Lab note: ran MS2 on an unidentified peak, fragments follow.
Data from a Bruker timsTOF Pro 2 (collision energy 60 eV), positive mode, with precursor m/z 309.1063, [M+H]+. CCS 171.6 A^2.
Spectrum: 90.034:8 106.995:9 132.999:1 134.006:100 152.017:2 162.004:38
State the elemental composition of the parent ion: C18H17N2OS+. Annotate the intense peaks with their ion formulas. 134.006 C7H4NS+. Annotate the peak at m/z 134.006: C7H4NS+. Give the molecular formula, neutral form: C18H16N2OS. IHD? 12. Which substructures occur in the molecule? amide, benzene ring, pyrrolidine, thiazole. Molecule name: 4-(3-phenylpyrrolidine-1-carbonyl)-1,3-benzothiazole. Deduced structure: c12cccc(C(=O)N3CCC(c4ccccc4)C3)c1ncs2.
